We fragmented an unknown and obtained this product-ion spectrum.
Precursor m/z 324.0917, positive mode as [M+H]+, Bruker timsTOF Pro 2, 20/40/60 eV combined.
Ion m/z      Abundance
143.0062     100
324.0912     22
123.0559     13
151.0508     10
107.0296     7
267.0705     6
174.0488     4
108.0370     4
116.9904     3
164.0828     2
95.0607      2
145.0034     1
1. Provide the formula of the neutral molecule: C15H15ClFN3O2
2. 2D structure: Cc1nc(C(=O)N(C)Cc2ccc(Cl)c(F)c2)c(=O)[nH]c1C
